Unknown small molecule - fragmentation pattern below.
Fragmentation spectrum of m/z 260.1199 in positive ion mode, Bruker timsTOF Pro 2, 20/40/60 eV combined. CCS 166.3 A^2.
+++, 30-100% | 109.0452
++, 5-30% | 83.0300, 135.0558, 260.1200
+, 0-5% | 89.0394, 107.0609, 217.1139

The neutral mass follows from [M+H]+ as 260.1199 - 1.0073 = 259.1126 Da.
Even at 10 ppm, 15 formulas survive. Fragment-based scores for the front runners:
C14H14FN3O +2.1 ppm, 100%
C11H15F2N3O2 -2.4 ppm, 97%
C7H11F2N9 +8.0 ppm, 86%
The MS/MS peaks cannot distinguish C14H14FN3O from C11H15F2N3O2. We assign C14H14FN3O (+2.1 ppm error, RDBE 9).
Interpreting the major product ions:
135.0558 C7H7N2O+, loss of C7H8FN
109.0452 C7H6F+, loss of C7H9N3O; fluorobenzyl
Observed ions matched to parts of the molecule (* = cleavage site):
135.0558 *C(=O)c1cn(C2CC2)cn1
109.0452 *Cc1ccc(F)cc1
Record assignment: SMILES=c1nc(C(=O)NCc2ccc(F)cc2)cn1C1CC1; formula=C14H14FN3O
